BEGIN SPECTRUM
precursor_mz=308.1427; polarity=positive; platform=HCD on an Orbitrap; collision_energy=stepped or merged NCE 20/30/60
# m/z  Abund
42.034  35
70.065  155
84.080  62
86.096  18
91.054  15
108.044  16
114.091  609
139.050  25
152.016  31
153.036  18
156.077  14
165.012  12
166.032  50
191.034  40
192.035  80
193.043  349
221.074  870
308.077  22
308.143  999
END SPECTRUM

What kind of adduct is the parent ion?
[M+H]+
Predicted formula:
C15H21N3O2S
What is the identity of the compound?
6-ethoxy-N-(2-morpholinoethyl)benzo[d]thiazol-2-amine
SMILES:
CCOc1ccc2nc(NCCN3CCOCC3)sc2c1
